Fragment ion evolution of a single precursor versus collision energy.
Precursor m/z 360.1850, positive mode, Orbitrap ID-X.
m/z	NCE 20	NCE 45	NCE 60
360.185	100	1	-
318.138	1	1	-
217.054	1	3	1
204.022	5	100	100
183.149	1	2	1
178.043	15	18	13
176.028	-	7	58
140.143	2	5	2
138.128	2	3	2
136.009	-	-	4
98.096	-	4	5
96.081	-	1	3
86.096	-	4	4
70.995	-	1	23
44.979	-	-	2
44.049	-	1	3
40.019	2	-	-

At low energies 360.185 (C18H26N5OS+) dominates the spectrum; 204.022 (C9H6N3OS+) does so at high energies.
Adduct	[M+H]+
Fragments	204.022 C9H6N3OS+; 178.043 C8H8N3S+; 176.028 C8H6N3S+
Formula	C18H25N5OS
Smiles	Cc1nc(-c2ncccn2)sc1C(=O)NCC1CCCN(C(C)C)C1
